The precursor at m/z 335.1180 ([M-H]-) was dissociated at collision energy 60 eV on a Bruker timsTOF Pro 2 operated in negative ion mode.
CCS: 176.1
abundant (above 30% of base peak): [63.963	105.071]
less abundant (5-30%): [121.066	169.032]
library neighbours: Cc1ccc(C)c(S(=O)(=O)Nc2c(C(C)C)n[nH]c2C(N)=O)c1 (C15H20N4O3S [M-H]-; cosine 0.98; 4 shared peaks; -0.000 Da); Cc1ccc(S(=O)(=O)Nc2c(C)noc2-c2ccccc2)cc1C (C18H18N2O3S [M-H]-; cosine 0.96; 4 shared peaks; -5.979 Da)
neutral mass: 336.1256
candidate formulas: C15H20N4O3S (-1.0 ppm), C14H24O7S (+3.0 ppm), C12H18F6N2O2 (-5.9 ppm), C11H19F2N6O2P (-6.7 ppm), C16H18F2N4S (+9.7 ppm); 65 CHNOPSFCl formulas within 10 ppm
formula: C15H20N4O3S
smiles: Cc1ccc(S(=O)(=O)Nc2c(C(C)C)n[nH]c2C(N)=O)cc1C
